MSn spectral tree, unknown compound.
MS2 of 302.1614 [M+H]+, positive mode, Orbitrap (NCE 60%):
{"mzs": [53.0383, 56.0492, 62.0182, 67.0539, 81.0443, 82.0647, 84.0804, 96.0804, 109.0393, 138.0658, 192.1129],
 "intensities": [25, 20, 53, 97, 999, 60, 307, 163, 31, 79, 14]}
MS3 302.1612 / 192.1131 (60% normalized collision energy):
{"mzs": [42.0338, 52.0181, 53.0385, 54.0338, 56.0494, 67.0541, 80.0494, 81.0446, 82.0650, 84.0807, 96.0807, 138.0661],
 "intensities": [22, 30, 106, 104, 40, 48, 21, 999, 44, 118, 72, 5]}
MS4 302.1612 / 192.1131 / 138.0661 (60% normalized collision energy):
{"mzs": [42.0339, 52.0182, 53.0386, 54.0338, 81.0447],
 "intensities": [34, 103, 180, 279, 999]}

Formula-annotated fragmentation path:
C15H20N5O2+, minus C5H6N2O gives C10H14N3O+, minus C4H6 gives C6H8N3O+
Which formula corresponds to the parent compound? C15H19N5O2. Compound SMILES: Cc1ccc(OC2CCCN(C(=O)Cn3cccn3)C2)nn1.
